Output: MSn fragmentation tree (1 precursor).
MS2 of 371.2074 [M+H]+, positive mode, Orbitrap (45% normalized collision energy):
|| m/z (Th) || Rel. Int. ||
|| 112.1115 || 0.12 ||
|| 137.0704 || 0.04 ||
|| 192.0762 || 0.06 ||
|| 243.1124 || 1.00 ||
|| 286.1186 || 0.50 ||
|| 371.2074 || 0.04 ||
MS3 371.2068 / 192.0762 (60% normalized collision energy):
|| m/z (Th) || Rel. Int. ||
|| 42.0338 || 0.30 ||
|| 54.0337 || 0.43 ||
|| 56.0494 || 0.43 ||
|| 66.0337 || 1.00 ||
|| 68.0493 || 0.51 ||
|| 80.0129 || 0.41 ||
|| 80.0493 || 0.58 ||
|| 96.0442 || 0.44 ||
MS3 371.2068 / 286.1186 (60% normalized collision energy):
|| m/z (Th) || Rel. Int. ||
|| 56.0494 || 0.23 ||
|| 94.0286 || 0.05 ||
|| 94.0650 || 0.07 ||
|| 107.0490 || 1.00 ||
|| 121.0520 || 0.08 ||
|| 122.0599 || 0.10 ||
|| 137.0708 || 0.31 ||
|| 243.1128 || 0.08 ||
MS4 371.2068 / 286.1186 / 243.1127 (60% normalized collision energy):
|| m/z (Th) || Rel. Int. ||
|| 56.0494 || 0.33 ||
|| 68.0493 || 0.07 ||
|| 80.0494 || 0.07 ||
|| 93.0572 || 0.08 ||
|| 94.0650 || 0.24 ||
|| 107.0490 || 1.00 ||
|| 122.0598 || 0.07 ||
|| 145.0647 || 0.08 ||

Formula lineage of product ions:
C20H27N4O3+, minus C11H17NO gives C9H10N3O2+
C20H27N4O3+, minus C5H11N gives C15H16N3O3+, minus CHNO gives C14H15N2O2+
FORMULA	C20H26N4O3
SMILES	CN1C(=O)NC(c2ccc(O)cc2)C2=C1CN(CCN1CCCCC1)C2=O
